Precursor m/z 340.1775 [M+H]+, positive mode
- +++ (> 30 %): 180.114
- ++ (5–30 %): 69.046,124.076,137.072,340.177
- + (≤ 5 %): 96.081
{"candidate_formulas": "C13H24F3N5S (-0.7 ppm), C18H21N5O2 (+2.1 ppm), C10H22F5N5O2 (+2.5 ppm), C11H26FN7S2 (+8.0 ppm); 33 CHNOPSFCl formulas within 10 ppm", "formula": "C18H21N5O2", "fragments": "180.114 C9H14N3O+, 137.072 C7H9N2O+, 124.076 C7H10NO+, 96.081 C6H10N+, 69.046 C3H5N2+", "groups": "amide; tertiary amine; nitrile; benzene ring; piperidine", "smiles": "Cc1noc(C2CCCN(CCC(=O)Nc3ccccc3C#N)C2)n1", "instrument": "Bruker timsTOF Pro 2", "collision_energy": "20/40/60 eV combined", "ccs": "184.0"}
